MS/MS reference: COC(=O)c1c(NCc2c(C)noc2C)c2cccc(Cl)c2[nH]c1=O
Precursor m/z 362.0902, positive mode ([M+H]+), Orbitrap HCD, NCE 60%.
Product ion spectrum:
large: [68.049 [C4H6N+] 110.060 [C6H8NO+]]
medium: [239.022 [C10H8ClN2O3+] 221.011 [C10H6ClN2O2+] 43.018 [C2H3O+]]
small: [198.042 233.011 [C11H6ClN2O2+] 251.022 [C11H8ClN2O3+]]
